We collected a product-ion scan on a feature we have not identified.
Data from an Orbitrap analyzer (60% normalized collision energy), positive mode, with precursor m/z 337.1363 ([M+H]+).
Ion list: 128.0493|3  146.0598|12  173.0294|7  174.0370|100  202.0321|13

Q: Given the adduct [M+H]+, what is the neutral mass? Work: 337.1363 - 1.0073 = 336.1290 Da.
formula_candidates=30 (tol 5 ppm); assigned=C20H20N2OS; error=-1.8 ppm; rdbe=12
Product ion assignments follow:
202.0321 C11H8NOS+, loss of C9H13N
174.0370 C10H8NS+, loss of C10H13NO
173.0294 C10H7NS+, loss of C10H14NO
146.0598 C9H8NO+, loss of C11H13NS
128.0493 C9H6N+, loss of C11H15NOS
Portions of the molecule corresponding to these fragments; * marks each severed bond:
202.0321 *C(=O)CSc1nccc2ccccc12
174.0370 *CSc1nccc2ccccc12
173.0294 *CSc1nccc2ccccc12
128.0493 *c1nccc2ccccc12
The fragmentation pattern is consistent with Cc1cc(C)c(NC(=O)CSc2nccc3ccccc23)c(C)c1, formula C20H20N2OS.
